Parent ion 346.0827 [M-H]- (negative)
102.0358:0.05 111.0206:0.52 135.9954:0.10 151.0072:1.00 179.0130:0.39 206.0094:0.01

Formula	C14H14ClN7O2
Smiles	Cc1noc(C(C)NC(=O)Cn2nnc(-c3ccc(Cl)cc3)n2)n1
Instrument	Bruker timsTOF Pro 2
Collision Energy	40 eV
Ccs	187.4
